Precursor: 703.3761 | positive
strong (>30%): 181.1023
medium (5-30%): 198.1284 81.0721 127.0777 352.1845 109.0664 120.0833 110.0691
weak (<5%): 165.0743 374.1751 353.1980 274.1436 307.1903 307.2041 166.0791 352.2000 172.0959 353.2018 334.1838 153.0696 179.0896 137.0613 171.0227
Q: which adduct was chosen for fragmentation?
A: [2M+H]+
Q: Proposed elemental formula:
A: C22H25NO3
Q: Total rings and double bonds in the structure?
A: 11
Q: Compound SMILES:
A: O=C(O)C1CCC(C(=O)NCC(c2ccccc2)c2ccccc2)CC1
Q: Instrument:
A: Bruker timsTOF Pro 2
Q: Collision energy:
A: 60 eV
Q: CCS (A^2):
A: 282.8
